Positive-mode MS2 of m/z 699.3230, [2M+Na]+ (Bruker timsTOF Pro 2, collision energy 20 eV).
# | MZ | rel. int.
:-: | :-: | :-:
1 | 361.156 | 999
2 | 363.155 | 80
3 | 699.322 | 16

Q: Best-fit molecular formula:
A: C17H26N2O3S
